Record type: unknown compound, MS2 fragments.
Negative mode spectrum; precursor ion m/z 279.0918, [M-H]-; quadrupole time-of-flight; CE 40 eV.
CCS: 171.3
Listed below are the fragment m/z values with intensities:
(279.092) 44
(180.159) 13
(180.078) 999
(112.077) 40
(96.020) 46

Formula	C12H16N4O2S
Smiles	O=C(Nc1nnc(C2CC2)s1)N1CC2CC(O)C1C2
